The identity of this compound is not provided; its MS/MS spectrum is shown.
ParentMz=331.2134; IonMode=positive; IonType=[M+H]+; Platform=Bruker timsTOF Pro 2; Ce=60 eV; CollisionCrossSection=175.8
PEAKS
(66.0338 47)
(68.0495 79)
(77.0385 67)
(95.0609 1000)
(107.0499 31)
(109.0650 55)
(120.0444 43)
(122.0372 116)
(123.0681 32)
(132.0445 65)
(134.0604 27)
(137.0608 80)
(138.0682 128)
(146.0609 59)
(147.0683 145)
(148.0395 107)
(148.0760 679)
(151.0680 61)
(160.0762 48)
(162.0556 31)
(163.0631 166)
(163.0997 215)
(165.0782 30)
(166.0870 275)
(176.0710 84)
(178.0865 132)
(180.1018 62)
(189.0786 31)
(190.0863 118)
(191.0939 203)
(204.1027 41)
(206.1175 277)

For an [M+H]+ ion, the uncharged species has mass 331.2134 - 1.0073 = 330.2061 Da.
Accurate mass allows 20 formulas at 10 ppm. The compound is C18H26N4O2 (+1.7 ppm, 8 rings plus double bonds).
Peak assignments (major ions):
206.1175 C12H16NO2+, loss of C6H11N3
190.0863 C11H12NO2+, loss of C7H15N3
178.0865 C10H12NO2+, loss of C8H15N3
176.0710 C10H10NO2+, loss of C8H17N3
166.0870 C9H12NO2+, loss of C9H15N3
163.0997 C8H11N4+, loss of C10H16O2
148.0760 C9H10NO+, loss of C9H17N3O
148.0395 C8H6NO2+, loss of C10H21N3
95.0609 C5H7N2+, loss of C13H20N2O2
Answer: C18H26N4O2, COc1cc(OC)cc(N2CCC(N(C)Cc3c[nH]nc3C)C2)c1
